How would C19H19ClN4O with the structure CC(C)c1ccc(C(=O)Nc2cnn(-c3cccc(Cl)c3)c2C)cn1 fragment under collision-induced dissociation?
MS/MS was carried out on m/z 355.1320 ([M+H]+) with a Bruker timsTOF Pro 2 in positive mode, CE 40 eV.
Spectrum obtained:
Peak	Product m/z	Rel. Int.	ion
1	105.058	16	C7H7N+
2	106.066	16	C7H8N+
3	107.073	16	C7H9N+
4	120.081	24	C8H10N+
5	121.089	50	C8H11N+
6	122.097	22	C8H12N+
7	134.061	30	C8H8NO+
8	148.077	83	C9H10NO+
9	152.027	14
10	207.057	31
11	355.133	100	C19H20ClN4O+
CCS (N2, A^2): 192.1
